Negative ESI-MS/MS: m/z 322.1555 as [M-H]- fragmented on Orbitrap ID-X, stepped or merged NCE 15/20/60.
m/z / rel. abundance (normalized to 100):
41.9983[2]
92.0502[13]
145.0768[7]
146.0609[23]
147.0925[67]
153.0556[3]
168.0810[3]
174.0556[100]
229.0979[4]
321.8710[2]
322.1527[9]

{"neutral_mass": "323.1634", "precursor_ion": "C19H20N3O2-", "fragments": "174.0556 C10H8NO2-, 147.0925 C9H11N2-, 146.0609 C9H8NO-, 145.0768 C9H9N2-, 92.0502 C6H6N-", "formula": "C19H21N3O2", "rdbe": "11", "groups": "amide; benzene ring", "smiles": "c1(NC(=O)CCC(=O)NN=C(C)c2ccc(C)cc2)ccccc1"}
